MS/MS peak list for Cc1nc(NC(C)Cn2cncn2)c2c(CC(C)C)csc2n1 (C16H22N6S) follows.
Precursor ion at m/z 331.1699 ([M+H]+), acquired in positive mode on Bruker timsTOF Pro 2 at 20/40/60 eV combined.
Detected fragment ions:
strong (>30%): 331.1708 [C16H23N6S+] 262.1378 [C14H20N3S+] 204.0595 [C10H10N3S+]
medium (5-30%): 220.0903 [C11H14N3S+] 219.0827 [C11H13N3S+] 218.0753 [C11H12N3S+] 190.0446 [C9H8N3S+]
weak (<5%): 163.0329 [C8H7N2S+]
CCS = 177.2
